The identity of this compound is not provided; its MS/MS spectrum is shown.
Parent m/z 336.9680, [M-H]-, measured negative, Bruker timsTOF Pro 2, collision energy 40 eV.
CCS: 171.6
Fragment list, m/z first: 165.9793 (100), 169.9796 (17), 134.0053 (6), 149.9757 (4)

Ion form [M-H]-; neutral M computed as 336.9680 + 1.0073 = 337.9753.
Elemental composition C14H8ClFN2OS2 (+0.6 ppm, RDBE 11), picked from 108 formulas within 10 ppm.
Key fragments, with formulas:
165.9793 C7H4NS2-, loss of C7H3ClFNO
149.9757 C7HClNO-, loss of C7H6FNS2
134.0053 C7HFNO-, loss of C7H6ClNS2
Possible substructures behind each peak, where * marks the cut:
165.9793 *c1cnc(-c2cccs2)s1
149.9757 *C(=O)Nc1ccc(*)cc1Cl
134.0053 *C(=O)Nc1ccc(F)cc1*
Result: N-(2-chloro-4-fluorophenyl)-2-(thiophen-2-yl)-1,3-thiazole-5-carboxamide | C14H8ClFN2OS2 | O=C(Nc1ccc(F)cc1Cl)c1cnc(-c2cccs2)s1
